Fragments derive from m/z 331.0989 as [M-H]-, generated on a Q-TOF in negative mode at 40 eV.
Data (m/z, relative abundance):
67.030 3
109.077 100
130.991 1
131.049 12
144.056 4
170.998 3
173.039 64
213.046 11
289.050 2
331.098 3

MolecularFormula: C14H16N6O2S
Give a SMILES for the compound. CC(C)n1cc(S(=O)(=O)Nc2ncn(-c3ccccc3)n2)cn1
